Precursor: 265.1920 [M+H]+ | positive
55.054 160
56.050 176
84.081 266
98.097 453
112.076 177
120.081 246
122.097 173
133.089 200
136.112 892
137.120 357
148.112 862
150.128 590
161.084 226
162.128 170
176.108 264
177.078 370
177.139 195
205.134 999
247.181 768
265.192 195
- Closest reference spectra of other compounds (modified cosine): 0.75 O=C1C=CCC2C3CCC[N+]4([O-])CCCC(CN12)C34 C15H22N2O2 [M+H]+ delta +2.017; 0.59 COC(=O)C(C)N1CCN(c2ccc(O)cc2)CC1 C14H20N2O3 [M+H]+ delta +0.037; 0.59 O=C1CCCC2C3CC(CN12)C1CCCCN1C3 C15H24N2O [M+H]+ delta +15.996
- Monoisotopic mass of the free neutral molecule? 264.1838
- State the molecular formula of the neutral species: C15H24N2O2
- Any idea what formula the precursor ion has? C15H25N2O2+
- Total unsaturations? 5
- What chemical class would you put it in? Matrine alkaloids
- Biosynthetic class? Alkaloids > Lysine alkaloids > Quinolizidine alkaloids
- Substructures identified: lactam; piperidine
- Annotation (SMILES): O=C1CCCC2C3CCC[N+]4([O-])CCCC(CN12)C34
- Chemical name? Oxymatrine
- Organisms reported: Sophora flavescens, Sophora tonkinensis, Sophora alopecuroides, among others
- Instrument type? Orbitrap ID-X
- Collision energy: NCE 60
